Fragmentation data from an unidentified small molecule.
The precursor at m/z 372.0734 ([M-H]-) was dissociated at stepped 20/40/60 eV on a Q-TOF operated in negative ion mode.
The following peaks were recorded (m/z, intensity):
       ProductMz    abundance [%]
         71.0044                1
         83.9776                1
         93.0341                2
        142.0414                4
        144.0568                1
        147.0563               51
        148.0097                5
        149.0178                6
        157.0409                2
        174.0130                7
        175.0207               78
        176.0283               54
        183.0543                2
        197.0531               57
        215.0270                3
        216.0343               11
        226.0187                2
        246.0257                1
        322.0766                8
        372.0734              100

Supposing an [M-H]- ion, M works out to 372.0734 + 1.0073 = 373.0807 Da.
Formula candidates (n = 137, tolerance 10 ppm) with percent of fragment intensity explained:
C16H15ClF3N3O2 +0.5 ppm, 100%
C17H13F2N5OS -0.6 ppm, 100%
C15H15F3N3O3P +1.0 ppm, 100%
C10H13FN9O4P -1.4 ppm, 100%
C14H11F4N5O3 +2.3 ppm, 100%
C17H13F2N5OS and C14H11F4N5O3 tie on the fragments. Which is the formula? C17H13F2N5OS (-0.6 ppm, RDBE 13).
Explaining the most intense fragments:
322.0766 C16H12N5OS-, loss of CF2
216.0343 C9H6N5S-, loss of C8H6F2O
Structural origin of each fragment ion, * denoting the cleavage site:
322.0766 *Oc1ccccc1CNc1nn2cc(-c3cccnc3)nc2s1
216.0343 *Nc1nn2cc(-c3cccnc3)nc2s1
Verdict: FC(F)Oc1ccccc1CNc1nn2cc(-c3cccnc3)nc2s1 (formula C17H13F2N5OS).
